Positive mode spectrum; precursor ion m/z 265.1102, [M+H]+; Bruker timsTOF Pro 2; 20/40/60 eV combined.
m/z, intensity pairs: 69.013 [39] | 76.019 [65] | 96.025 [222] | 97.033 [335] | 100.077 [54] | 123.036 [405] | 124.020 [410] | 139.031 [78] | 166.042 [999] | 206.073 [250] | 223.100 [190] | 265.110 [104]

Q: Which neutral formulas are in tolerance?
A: C12H13FN4O2 (+2.5 ppm), C10H18FN2O3P (-3.7 ppm), C11H18ClFN2O2 (-4.4 ppm), C12H16N4OS (-5.9 ppm); 20 CHNOPSFCl formulas within 10 ppm
Q: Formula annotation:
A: C12H13FN4O2
Q: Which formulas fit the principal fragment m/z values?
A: 223.100 C10H12FN4O+, 206.073 C10H9FN3O+, 166.042 C7H5FN3O+, 97.033 C5H4FN+, 96.025 C5H3FN+
Q: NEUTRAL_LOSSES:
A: C2H2O (ketene) to 223.100
Q: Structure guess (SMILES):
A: CC(=O)NC(C)(C)c1noc(-c2ccncc2F)n1
Q: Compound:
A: N-{2-[5-(3-fluoropyridin-4-yl)-1,2,4-oxadiazol-3-yl]propan-2-yl}acetamide
